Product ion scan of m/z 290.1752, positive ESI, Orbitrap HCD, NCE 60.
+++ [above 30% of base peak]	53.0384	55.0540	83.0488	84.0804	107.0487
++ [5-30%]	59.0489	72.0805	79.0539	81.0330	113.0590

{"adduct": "[M+H]+", "neutral_mass": "289.1678", "formula": "C17H23NO3", "fragments": "107.0487 C7H7O+; 84.0804 C5H10N+; 83.0488 C5H7O+; 55.0540 C4H7+; 53.0384 C4H5+", "rdbe": "7", "groups": "ester, methoxy, tertiary amine, benzene ring", "smiles": "COC(=O)C1(CN2Cc3ccccc3OC(C)(C)C2)CC1"}
